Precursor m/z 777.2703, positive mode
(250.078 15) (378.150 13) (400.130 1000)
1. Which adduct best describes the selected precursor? [2M+Na]+
2. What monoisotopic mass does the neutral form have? 377.1409
3. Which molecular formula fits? C18H23N3O4S
4. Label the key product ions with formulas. 400.130 C18H23N3NaO4S+
5. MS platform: Bruker timsTOF Pro 2
6. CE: 20/40/60 eV combined
7. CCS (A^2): 262.5
